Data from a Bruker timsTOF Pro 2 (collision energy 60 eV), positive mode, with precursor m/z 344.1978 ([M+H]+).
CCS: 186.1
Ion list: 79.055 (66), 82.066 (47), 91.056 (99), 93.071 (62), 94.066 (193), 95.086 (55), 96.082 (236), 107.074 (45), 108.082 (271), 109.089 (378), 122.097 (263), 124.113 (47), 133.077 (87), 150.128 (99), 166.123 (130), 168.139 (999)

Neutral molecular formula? C19H25N3O3. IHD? 9. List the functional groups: amide, lactam, tertiary amine, benzene ring, piperidine. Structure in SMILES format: O=C1CN(C(=O)CN2CCC(C3CCCO3)CC2)c2ccccc2N1.
